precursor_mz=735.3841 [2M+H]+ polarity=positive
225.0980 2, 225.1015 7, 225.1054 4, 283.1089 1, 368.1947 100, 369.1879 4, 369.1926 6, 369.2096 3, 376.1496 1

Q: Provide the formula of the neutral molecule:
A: C21H25N3O3
Q: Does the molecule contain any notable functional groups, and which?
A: ester, amide, benzene ring, piperidine, pyrazole
Q: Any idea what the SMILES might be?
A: Cc1ccccc1-n1ncc(C(=O)OCC(=O)N2CCCCC2)c1C1CC1
Q: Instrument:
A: Bruker timsTOF Pro 2
Q: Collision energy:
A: 20 eV
